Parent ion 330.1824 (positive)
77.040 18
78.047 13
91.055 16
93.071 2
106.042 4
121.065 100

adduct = [M+H]+
neutral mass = 329.1739
formula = C18H23N3O3
diagnostic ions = 121.065 = methoxybenzyl, 91.055 = benzyl/tropylium, 77.040 = phenyl
smiles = COc1ccc(Cn2ccc(NC(=O)C3(O)CCCCC3)n2)cc1
instrument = Bruker timsTOF Pro 2
collision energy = 60 eV
